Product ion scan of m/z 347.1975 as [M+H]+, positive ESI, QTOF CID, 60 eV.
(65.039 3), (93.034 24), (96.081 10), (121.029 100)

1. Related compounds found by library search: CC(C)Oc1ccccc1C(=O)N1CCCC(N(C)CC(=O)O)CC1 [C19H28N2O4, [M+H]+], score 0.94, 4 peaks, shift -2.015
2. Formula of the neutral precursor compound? C19H26N2O4
3. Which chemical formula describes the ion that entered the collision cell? C19H27N2O4+
4. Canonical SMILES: CNC(=O)CC1(O)CCCN(C(=O)c2ccc(OC3CCC3)cc2)C1
